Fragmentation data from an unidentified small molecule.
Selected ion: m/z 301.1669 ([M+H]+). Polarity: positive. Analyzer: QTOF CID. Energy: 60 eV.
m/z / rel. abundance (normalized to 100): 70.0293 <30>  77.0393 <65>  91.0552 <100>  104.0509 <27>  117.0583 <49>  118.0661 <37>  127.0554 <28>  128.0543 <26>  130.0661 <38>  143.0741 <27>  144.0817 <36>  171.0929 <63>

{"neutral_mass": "300.1586", "fragments": "171.0929 C11H11N2+, 77.0393 C6H5+, 70.0293 C3H4NO+", "diagnostic_ions": "77.0393 = phenyl", "formula": "C16H20N4O2", "rdbe": "9", "smiles": "O=C(NCCc1ccn(-c2ccccc2)n1)N1CCOCC1", "name": "N-[2-(1-phenyl-1H-pyrazol-3-yl)ethyl]morpholine-4-carboxamide"}
